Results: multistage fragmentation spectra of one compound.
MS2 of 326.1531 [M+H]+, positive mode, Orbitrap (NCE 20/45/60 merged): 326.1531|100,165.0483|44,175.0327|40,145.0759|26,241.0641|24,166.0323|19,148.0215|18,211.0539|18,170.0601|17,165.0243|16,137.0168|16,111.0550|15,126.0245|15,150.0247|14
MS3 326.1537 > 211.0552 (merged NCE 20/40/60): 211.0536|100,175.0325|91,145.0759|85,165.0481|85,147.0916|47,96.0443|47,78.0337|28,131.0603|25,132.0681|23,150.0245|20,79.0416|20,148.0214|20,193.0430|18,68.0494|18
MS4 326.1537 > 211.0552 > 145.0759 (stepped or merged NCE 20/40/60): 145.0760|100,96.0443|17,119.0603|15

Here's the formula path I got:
C15H24N3O3S+ -(C6H13NO)-> C9H11N2O2S+ -(H2O2S)-> C9H9N2+
Formula: C15H23N3O3S
Smiles: c1ccc(S(=O)(=O)N2CCCCC2)c(N2CCC(CO)C2)n1
